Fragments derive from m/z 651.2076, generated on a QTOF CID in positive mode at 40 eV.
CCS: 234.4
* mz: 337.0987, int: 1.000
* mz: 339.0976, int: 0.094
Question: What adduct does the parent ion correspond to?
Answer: [2M+Na]+
Question: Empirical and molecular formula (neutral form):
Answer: C17H18N2O2S
